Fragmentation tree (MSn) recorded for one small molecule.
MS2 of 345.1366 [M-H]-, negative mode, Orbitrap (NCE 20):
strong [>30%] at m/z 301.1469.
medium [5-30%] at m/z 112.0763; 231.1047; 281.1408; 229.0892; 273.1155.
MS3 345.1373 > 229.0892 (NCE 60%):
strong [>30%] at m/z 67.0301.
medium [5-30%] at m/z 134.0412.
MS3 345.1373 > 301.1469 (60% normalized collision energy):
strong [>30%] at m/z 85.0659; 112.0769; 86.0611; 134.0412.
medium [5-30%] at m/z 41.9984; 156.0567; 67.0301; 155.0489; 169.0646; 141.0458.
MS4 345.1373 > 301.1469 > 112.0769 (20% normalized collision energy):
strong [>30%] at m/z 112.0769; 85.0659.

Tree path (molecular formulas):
C17H18FN4O3- -(C5H8O3)-> C12H10FN4-
C17H18FN4O3- -(CO2)-> C16H18FN4O- -(C10H8FN3)-> C6H10NO-
Formula	C17H19FN4O3
Smiles	CC(C)(C(=O)O)C(=O)N1CCn2c(Cc3ccccc3F)nnc2C1
Name	3-{3-[(2-fluorophenyl)methyl]-5H,6H,7H,8H-[1,2,4]triazolo[4,3-a]pyrazin-7-yl}-2,2-dimethyl-3-oxopropanoic acid
